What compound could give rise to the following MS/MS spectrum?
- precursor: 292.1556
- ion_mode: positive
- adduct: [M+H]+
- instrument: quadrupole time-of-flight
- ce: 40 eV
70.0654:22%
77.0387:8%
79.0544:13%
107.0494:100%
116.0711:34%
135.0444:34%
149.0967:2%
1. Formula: C16H21NO4
2. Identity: 1-{2-[2-(propan-2-yloxy)phenyl]acetyl}pyrrolidine-2-carboxylic acid
3. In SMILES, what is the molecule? CC(C)Oc1ccccc1CC(=O)N1CCCC1C(=O)O
